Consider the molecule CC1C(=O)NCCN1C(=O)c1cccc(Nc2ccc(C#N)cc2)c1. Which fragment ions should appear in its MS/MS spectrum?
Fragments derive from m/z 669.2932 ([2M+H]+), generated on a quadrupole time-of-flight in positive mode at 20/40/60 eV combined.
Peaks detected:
5-30%: [307.156 [C18H19N4O+]]
30-100%: [221.071 [C14H9N2O+] / 264.114 [C16H14N3O+] / 335.150 [C19H19N4O2+]]
